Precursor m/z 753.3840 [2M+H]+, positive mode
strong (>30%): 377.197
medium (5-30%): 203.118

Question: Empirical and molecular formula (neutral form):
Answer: C22H24N4O2
Question: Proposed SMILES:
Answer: CCc1ccc(-c2noc(CN3CCc4c(cccc4NC(C)=O)C3)n2)cc1
Question: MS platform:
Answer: Bruker timsTOF Pro 2
Question: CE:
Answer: 20 eV
Question: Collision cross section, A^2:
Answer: 272.8
